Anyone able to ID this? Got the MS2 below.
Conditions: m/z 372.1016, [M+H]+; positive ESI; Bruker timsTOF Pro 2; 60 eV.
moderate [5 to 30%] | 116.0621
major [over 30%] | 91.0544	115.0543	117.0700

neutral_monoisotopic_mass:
371.0940
State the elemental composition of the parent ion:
C18H18N3O4S+
Write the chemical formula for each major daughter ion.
117.0700 C9H9+, 116.0621 C9H8+, 115.0543 C9H7+, 91.0544 C7H7+
Any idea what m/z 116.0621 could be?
C9H8+
Determine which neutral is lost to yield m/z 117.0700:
C9H9N3O4S
List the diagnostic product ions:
91.0544 = benzyl/tropylium
So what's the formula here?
C18H17N3O4S
Compute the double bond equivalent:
12
Anyone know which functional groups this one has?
sulfonamide, benzene ring, pyrimidine
Which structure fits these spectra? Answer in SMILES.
O=c1[nH]c(=O)[nH]c2ccc(S(=O)(=O)N(C)C3Cc4ccccc4C3)cc12
Best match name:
N-(2,3-dihydro-1H-inden-2-yl)-N-methyl-2,4-dioxo-1,2,3,4-tetrahydroquinazoline-6-sulfonamide
